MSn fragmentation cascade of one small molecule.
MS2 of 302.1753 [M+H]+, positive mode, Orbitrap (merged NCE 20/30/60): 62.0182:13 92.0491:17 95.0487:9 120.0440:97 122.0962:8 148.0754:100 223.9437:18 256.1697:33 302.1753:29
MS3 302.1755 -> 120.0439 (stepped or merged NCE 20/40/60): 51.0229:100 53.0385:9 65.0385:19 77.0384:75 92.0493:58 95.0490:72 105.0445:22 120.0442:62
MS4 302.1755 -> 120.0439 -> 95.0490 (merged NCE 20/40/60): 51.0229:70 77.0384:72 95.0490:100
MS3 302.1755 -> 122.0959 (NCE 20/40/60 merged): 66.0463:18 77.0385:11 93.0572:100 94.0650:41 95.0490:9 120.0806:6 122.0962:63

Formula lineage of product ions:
C18H24NO3+ -(C11H18O2)-> C7H6NO+
C18H24NO3+ -(C10H12O3)-> C8H12N+
Formula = C18H23NO3
Smiles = C1(C)(C)C2(C)CCC1(C(=O)N(CC)c1ccccc1)OC2=O
Name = N-ethyl-4,7,7-trimethyl-3-oxo-N-phenyl-2-oxabicyclo[2.2.1]heptane-1-carboxamide
